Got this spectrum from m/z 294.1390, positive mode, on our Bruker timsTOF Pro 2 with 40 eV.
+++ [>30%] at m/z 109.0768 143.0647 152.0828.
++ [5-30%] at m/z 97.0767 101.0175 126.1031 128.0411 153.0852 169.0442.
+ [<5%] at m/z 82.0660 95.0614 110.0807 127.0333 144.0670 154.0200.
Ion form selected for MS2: [M+H]+. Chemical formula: C13H19N5OS. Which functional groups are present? urea; pyrazole; thiazole. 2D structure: Cc1cc(CNC(=O)Nc2ncc(C(C)C)s2)n(C)n1. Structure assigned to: 1-[(1,3-dimethyl-1H-pyrazol-5-yl)methyl]-3-[5-(propan-2-yl)-1,3-thiazol-2-yl]urea.
